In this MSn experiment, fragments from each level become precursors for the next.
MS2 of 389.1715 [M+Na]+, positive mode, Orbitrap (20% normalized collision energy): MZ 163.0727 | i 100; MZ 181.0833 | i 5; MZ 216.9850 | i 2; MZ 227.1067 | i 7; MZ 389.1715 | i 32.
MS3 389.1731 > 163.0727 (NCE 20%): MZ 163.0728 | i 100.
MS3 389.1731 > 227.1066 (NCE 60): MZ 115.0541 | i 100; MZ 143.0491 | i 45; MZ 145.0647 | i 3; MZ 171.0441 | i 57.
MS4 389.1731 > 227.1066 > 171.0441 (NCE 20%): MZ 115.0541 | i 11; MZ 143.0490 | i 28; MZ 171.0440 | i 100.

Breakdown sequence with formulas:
C23H26NaO4+ -(C15H14O2)-> C8H12NaO2+
C23H26NaO4+ -(C8H11NaO2)-> C15H15O2+ -(C4H8)-> C11H7O2+
formula: C23H26O4
class: 1-benzopyrans
smiles: CC1(C)CC(=O)C(C2C3=C(CC(C)(C)CC3=O)Oc3ccccc32)C(=O)C1
